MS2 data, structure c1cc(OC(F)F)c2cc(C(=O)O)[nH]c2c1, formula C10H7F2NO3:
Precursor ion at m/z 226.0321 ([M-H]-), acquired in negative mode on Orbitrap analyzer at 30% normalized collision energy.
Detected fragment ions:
> 114.034 100 C8H4N-
> 182.042 87 C9H6F2NO-
> 142.029 74 C9H4NO-
> 162.035 33 C9H5FNO-
> 132.045 7 C8H6NO-
> 131.037 3 C8H5NO-
